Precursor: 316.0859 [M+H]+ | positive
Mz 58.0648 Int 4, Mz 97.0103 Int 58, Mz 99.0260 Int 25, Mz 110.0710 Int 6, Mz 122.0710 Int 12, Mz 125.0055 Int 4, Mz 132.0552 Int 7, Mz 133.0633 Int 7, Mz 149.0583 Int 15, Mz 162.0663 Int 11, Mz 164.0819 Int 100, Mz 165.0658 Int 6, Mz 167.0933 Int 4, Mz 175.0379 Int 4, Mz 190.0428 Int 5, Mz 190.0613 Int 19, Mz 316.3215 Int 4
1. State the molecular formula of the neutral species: C14H13N5O2S
2. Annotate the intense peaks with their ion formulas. 125.0055 C6H5OS+, 99.0260 C5H7S+, 97.0103 C5H5S+
3. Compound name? N-[3-methoxy-5-(1H-tetraazol-1-yl)phenyl]-2-(2-thienyl)acetamide
4. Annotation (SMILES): COc1cc(NC(=O)Cc2cccs2)cc(-n2cnnn2)c1
5. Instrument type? Orbitrap ID-X
6. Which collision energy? 30% (normalized)
